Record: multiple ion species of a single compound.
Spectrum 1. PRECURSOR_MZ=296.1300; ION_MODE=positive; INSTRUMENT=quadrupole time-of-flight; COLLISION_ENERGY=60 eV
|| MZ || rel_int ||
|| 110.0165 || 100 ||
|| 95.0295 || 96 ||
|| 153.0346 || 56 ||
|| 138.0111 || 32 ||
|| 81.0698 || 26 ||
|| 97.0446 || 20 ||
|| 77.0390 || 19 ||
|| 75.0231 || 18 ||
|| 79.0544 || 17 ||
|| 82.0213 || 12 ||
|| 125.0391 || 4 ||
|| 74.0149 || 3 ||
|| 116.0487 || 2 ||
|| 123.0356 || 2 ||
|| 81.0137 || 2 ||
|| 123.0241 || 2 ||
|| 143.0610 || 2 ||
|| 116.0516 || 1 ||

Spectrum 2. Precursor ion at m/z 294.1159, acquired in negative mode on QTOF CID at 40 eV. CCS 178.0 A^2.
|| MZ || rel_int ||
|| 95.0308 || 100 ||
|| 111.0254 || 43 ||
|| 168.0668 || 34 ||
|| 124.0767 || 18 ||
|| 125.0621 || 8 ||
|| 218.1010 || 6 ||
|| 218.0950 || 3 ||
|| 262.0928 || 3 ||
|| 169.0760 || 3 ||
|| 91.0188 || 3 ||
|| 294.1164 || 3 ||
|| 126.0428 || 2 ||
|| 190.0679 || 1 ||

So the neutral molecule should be 295.1227 from 296.1300 as [M+H]+; 295.1232 from 294.1159 as [M-H]-.
1. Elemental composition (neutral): C15H18FNO4
2. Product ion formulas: from the [M-H]- precursor, 218.1010 C13H13FNO-; 168.0668 C8H10NO3-; 124.0767 C7H10NO-; 111.0254 C6H4FO-; 95.0308 C6H4F-
3. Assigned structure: C(=O)(NC1CCC(C(=O)O)CC1)c1cc(F)ccc1OC
